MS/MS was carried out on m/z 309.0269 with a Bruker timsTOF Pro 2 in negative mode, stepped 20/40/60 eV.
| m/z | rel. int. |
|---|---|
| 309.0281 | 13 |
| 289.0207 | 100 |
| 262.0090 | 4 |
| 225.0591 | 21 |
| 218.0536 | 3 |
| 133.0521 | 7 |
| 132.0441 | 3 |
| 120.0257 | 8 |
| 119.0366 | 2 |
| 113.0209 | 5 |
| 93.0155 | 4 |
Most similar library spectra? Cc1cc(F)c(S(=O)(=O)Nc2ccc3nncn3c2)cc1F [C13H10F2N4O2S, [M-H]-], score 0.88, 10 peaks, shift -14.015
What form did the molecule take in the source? [M-H]-
Formula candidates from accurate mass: C7H11F4N2O5P (0.0 ppm), C6H14Cl2F2N6S (-1.3 ppm), C12H8F2N4O2S (+1.8 ppm), C16H13Cl2FO (+4.6 ppm); 86 CHNOPSFCl formulas within 10 ppm
Formula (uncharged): C12H8F2N4O2S
Candidate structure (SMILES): O=S(=O)(Nc1ccc2nncn2c1)c1ccc(F)cc1F
